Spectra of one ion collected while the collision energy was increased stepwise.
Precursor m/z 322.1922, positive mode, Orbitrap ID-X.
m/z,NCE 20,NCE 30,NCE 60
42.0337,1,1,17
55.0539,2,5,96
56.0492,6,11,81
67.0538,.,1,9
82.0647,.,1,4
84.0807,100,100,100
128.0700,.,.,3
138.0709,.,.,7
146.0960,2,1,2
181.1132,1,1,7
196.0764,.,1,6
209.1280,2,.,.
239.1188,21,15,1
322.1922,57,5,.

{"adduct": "[M+H]+", "fragments": "239.1188 C12H16FN2O2+; 84.0807 C5H10N+; 56.0492 C3H6N+; 55.0539 C4H7+; 42.0337 C2H4N+", "formula": "C17H24FN3O2", "smiles": "C1CC(OCC(=O)N2CCN(c3ccc(F)cc3)CC2)CCN1"}
